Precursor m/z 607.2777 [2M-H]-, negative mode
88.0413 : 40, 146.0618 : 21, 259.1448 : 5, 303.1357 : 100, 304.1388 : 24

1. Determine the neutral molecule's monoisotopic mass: 304.1423
2. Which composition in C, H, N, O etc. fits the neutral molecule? C16H20N2O4
3. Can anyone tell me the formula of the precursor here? C32H39N4O8-
4. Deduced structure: CN(CC(=O)O)C(=O)CCCN1C(=O)CCc2ccccc21
5. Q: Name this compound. 2-[N-methyl-4-(2-oxo-1,2,3,4-tetrahydroquinolin-1-yl)butanamido]acetic acid
6. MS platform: Bruker timsTOF Pro 2
7. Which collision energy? 40 eV
8. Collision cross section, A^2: 233.8
